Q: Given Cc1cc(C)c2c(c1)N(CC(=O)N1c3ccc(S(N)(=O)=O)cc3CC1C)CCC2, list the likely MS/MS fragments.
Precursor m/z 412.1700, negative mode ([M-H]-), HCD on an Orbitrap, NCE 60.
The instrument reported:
strong (>30%)	195.0232 [C8H7N2O2S-]
medium (5-30%)	78.9731 [HNO2S-],210.0467 [C9H10N2O2S-],211.0545 [C9H11N2O2S-]
weak (<5%)	77.9652 [NO2S-],79.9809 [H2NO2S-],209.0388 [C9H9N2O2S-]
